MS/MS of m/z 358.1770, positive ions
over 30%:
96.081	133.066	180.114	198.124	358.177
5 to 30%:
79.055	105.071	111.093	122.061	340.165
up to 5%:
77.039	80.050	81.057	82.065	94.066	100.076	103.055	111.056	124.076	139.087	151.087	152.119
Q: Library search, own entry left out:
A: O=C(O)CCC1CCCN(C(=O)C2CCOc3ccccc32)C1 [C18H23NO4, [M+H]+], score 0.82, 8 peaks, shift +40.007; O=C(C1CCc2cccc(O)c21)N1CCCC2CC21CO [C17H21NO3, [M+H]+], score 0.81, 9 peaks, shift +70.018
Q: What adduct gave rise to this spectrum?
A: [M+H]+
Q: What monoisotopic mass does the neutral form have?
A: 357.1689
Q: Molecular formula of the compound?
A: C19H23N3O4
Q: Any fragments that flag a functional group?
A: 77.039 = phenyl
Q: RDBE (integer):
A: 10
Q: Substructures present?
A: amide; alcohol; benzene ring; piperidine
Q: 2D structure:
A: Cc1noc(CC2(O)CCCN(C(=O)Cc3ccc4c(c3)CCO4)C2)n1
Q: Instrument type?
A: Bruker timsTOF Pro 2
Q: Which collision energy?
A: 20/40/60 eV combined
Q: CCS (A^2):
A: 182.0
